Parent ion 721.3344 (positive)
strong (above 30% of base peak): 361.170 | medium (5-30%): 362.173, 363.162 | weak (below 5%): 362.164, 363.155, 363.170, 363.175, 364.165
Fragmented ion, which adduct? [2M+H]+. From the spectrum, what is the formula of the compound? C18H24N4O2S. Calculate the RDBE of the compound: 9. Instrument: Bruker timsTOF Pro 2. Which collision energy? 20 eV.
